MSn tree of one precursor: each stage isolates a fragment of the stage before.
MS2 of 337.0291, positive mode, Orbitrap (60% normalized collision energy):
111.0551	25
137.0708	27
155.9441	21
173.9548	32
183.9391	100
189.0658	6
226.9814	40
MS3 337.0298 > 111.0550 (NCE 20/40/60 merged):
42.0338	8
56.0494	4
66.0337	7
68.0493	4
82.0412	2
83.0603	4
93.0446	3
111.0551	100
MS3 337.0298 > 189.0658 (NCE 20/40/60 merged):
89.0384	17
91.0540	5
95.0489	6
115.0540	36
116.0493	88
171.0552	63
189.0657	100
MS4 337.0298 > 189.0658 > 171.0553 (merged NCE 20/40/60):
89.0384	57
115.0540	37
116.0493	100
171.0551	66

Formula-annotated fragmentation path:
C13H14BrN4O2+ -(C8H7BrN2O)-> C5H7N2O+
ADDUCT	[M+H]+
FORMULA	C13H13BrN4O2
SMILES	Cc1ccc(=O)n(CCNC(=O)c2cncc(Br)c2)n1
